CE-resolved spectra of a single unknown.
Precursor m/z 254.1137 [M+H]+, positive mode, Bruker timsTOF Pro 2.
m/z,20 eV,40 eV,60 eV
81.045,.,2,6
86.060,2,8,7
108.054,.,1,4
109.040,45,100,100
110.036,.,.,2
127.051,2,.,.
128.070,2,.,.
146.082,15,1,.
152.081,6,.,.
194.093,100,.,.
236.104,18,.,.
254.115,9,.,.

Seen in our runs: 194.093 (C9H12N3O2+) tops the low-energy scan, 109.040 (C5H5N2O+) tops the high-energy scan.
FORMULA	C11H15N3O4
SMILES	Cc1cn[nH]c1C(=O)N1CCOCC1CC(=O)O
